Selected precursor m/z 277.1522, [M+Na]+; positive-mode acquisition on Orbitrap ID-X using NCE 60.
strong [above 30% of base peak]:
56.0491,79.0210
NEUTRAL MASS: 254.1630
CANDIDATE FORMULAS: C13H22N2O3 (-0.2 ppm), C11H24F2N2S (+0.6 ppm), C7H23N6O2P (+3.8 ppm); 5 CHNOPSFCl formulas within 5 ppm
FORMULA: C13H22N2O3
RDBE: 4
SMILES: C=CC(=O)N1CCCC(NC(=O)OC(C)(C)C)C1
